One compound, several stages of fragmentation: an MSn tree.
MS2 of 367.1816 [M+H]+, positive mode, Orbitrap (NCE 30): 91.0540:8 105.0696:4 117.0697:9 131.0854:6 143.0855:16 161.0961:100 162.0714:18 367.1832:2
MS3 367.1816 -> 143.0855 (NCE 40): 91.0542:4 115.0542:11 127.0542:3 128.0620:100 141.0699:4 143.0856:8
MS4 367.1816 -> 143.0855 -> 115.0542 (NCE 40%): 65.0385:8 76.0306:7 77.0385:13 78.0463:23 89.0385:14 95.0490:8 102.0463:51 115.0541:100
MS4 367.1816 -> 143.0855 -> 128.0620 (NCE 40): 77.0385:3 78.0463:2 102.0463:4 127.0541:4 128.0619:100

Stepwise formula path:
C22H24FN2O2+ -(C11H13FN2O2)-> C11H11+ -(C2H4)-> C9H7+
C22H24FN2O2+ -(C11H13FN2O2)-> C11H11+ -(CH3)-> C10H8+
- Which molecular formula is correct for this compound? C22H23FN2O2
- Annotation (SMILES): C1(C(=O)NCCc2c[nH]c3ccc(F)cc23)(c2ccccc2)CCOCC1
- Compound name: N-[2-(5-fluoro-1H-indol-3-yl)ethyl]-4-phenyltetrahydro-2H-pyran-4-carboxamide
